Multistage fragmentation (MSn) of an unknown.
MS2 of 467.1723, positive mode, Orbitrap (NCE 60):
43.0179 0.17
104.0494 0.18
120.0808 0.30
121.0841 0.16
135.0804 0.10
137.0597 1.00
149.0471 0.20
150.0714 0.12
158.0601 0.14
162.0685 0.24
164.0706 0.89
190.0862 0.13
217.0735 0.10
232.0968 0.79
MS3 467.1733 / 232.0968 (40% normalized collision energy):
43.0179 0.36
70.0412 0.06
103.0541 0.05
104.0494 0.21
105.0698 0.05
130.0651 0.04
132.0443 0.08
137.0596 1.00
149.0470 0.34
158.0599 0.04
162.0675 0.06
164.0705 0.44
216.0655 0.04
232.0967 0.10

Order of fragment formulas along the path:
C24H24FN4O5+, minus C11H10FN3O2 gives C13H14NO3+
Adduct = [M+H]+
Formula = C24H23FN4O5
Smiles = COc1cccc(-c2nc(COC(=O)c3nnn(-c4ccc(C)c(F)c4)c3C)c(C)o2)c1OC
